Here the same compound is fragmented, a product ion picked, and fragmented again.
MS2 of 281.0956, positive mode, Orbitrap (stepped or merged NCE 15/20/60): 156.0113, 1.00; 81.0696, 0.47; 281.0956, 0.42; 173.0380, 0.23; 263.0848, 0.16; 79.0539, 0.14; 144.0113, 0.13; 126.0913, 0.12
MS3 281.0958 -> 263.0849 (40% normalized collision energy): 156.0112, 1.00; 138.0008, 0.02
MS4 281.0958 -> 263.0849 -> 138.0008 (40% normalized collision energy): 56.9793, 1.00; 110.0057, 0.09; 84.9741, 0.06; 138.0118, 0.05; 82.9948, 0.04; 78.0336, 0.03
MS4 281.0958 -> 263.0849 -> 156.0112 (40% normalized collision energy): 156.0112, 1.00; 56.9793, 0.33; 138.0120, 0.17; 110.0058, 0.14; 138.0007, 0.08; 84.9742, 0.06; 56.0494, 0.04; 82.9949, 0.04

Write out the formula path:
C13H17N2O3S+ -(H2O)-> C13H15N2O2S+ -(C7H11NO)-> C6H4NOS+
C13H17N2O3S+ -(H2O)-> C13H15N2O2S+ -(C7H9N)-> C6H6NO2S+
Question: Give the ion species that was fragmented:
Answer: [M+H]+
Question: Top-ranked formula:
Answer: C13H16N2O3S
Question: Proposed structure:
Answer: C1CC=CCC1C(=O)NCCc1nc(C(=O)O)cs1
